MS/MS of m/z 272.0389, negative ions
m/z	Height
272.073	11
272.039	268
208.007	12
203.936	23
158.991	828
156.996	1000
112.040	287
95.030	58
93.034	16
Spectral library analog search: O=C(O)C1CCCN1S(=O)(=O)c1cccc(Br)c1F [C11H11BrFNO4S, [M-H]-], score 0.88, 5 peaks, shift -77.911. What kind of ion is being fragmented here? [M-H]-. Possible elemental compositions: C8H10F3NO6 (+0.6 ppm), C14H11NO3S (+0.8 ppm), C9H14F3NOS2 (-2.6 ppm), C11H12FNO4S (-3.4 ppm), C9H6F3N5O2 (-4.3 ppm); 17 CHNOPSFCl formulas within 5 ppm. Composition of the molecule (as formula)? C11H12FNO4S. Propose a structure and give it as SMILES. O=C(O)C1CCCN1S(=O)(=O)c1ccccc1F. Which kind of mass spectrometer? Orbitrap ID-X. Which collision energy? 15% (normalized).
